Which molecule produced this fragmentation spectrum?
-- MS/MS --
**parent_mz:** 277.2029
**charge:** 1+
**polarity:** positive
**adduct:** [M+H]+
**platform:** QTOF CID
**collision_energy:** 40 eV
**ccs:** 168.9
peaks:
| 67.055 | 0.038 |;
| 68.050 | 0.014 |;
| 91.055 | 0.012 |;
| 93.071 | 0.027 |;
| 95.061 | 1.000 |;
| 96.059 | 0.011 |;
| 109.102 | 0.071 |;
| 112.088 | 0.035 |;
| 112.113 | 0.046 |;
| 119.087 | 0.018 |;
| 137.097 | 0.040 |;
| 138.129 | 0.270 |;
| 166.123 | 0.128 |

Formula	C15H24N4O
Groups	amide; secondary amine; pyrrolidine; imidazole
Smiles	Cn1cnc(CNC(=O)C2CNCC23CCCCC3)c1
